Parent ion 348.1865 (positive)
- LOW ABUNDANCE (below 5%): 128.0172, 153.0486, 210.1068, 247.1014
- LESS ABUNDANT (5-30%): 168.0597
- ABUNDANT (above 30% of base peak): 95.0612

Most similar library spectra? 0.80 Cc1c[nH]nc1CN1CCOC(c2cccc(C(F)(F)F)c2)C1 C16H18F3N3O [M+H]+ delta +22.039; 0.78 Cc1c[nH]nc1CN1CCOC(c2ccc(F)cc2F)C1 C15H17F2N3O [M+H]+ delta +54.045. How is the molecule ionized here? [M+H]+. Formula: C17H25N5OS. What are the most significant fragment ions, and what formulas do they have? 247.1014 C12H15N4S+, 95.0612 C5H7N2+. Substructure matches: amide, tertiary amine, pyrazole, thiazole. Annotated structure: CC(=O)N(c1nc(CN(Cc2cnn(C)c2)C(C)C)cs1)C1CC1. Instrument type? Bruker timsTOF Pro 2. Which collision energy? 40 eV. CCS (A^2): 180.9.
